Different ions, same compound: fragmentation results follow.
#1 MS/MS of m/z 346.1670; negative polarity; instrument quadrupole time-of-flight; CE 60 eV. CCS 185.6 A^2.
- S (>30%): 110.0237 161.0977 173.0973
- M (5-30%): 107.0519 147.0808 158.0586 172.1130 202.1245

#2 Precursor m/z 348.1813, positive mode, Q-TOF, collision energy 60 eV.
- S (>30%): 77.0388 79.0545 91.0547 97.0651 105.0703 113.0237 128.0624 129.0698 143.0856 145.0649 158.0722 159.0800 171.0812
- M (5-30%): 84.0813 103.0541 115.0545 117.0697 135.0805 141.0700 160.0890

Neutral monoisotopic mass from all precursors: 347.1743 from 346.1670 as [M-H]-; 347.1740 from 348.1813 as [M+H]+.
Formula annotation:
C19H25NO5
Annotate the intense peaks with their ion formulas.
from the [M-H]- precursor, 173.0973 C12H13O-; 172.1130 C12H14N-; 161.0977 C11H13O-; 147.0808 C10H11O-; 110.0237 C5H4NO2-
Give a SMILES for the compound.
COc1ccc(C)cc1C1(CNC(=O)C2CC2C(=O)O)CCOCC1
